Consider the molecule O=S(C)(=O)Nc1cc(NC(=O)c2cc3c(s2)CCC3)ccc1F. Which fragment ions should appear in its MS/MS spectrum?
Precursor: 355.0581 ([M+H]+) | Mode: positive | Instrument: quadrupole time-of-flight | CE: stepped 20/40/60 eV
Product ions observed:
| m/z | rel. int. | ion |
|---|---|---|
| 355.059 | 43 | C15H16FN2O3S2+ |
| 153.017 | 5 |  |
| 151.022 | 100 |  |
| 125.042 | 19 | C7H9S+ |
| 123.027 | 8 | C7H7S+ |
| 97.011 | 5 | C5H5S+ |
| 79.055 | 7 |  |
| 77.039 | 3 | C6H5+ |
